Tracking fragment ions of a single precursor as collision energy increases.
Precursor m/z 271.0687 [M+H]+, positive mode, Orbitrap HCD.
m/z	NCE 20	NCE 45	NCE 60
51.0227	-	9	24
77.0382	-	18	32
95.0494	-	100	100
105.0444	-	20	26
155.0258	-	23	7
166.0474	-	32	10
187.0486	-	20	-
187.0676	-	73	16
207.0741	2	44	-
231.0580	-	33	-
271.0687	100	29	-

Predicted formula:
C12H9F3N2O2
Deduced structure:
Cc1nn(-c2ccccc2)c(C(F)(F)F)c1C(=O)O
